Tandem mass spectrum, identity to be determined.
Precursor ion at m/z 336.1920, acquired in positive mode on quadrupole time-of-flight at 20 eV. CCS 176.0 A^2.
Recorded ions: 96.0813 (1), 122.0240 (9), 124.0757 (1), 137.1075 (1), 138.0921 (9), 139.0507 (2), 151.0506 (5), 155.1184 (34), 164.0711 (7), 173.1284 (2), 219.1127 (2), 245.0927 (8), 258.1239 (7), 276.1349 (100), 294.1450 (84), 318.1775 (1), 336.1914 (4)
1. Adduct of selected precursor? [M+H]+
2. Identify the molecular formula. C17H25N3O4
3. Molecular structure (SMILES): CNC(=O)CC1(O)CCCN(C(=O)c2cccnc2OC(C)C)C1
